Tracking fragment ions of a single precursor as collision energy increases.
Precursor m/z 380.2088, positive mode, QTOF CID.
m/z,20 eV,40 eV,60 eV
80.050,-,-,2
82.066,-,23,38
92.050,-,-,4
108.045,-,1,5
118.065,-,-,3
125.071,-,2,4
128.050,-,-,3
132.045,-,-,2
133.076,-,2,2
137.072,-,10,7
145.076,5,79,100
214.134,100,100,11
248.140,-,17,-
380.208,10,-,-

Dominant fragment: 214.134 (C13H16N3+) at low energy, 145.076 (C9H9N2+) at high energy.
{"adduct": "[M+H]+", "formula": "C21H25N5O2", "smiles": "CC(=O)NCc1cc(OC2CCN(Cc3nc4ccccc4n3C)C2)ccn1", "name": "N-{[4-({1-[(1-methyl-1H-1,3-benzodiazol-2-yl)methyl]pyrrolidin-3-yl}oxy)pyridin-2-yl]methyl}acetamide"}
